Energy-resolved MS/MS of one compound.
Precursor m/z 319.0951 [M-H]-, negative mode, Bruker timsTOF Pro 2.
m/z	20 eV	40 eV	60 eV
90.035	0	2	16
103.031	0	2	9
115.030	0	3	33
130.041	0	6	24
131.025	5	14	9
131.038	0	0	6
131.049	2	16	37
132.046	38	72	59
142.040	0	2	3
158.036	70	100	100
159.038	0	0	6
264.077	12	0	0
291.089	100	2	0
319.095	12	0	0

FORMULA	C16H12N6O2
SMILES	Cc1ccc2oc(C(=O)Nc3ccc(-n4cnnn4)cc3)cc2n1
